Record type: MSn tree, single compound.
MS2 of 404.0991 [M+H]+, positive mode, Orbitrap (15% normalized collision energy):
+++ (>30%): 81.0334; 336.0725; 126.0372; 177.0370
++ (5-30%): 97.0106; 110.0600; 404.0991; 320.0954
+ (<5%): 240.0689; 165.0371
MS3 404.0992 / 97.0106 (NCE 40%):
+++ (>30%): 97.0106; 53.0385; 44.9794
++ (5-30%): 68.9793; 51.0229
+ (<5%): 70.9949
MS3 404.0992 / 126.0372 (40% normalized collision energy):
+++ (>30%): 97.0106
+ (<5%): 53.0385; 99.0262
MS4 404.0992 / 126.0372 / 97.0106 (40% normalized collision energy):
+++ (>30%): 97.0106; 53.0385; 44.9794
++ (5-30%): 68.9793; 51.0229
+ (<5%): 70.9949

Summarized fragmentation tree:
C20H22NO4S2+, minus C15H17NO4S gives C5H5S+
C20H22NO4S2+, minus C14H14O4S gives C6H8NS+, minus CH3N gives C5H5S+
{"formula": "C20H21NO4S2", "smiles": "CS(=O)(=O)c1ccc(CCC(=O)N(Cc2ccsc2)Cc2ccco2)cc1"}
